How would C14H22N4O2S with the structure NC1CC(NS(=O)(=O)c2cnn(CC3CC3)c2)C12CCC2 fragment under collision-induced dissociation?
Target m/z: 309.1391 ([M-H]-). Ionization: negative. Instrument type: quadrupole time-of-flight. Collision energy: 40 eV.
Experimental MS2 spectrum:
# big peaks, > 30 %
121.077 [C7H9N2-]; 185.038 [C7H9N2O2S-]; 226.065 [C9H12N3O2S-]
# mid-size peaks, 5–30 %
185.042; 266.094 [C12H16N3O2S-]
# small peaks, ≤ 5 %
144.000 [C4H4N2O2S-]
